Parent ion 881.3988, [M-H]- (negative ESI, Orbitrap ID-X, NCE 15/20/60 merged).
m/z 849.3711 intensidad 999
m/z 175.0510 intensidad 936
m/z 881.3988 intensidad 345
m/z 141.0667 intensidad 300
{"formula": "C49H54N8O8", "fragments": "849.3711 C48H49N8O7-, 175.0510 C9H7N2O2-, 141.0667 C6H9N2O2-", "class": "Organoheterocyclic compounds / Naphthopyrans", "name": "Velpatasvir", "smiles": "COCC1CC(c2ncc(-c3ccc4c(c3)COc3cc5c(ccc6[nH]c(C7CCC(C)N7C(=O)C(NC(=O)OC)C(C)C)nc65)cc3-4)[nH]2)N(C(=O)C(NC(=O)OC)c2ccccc2)C1"}
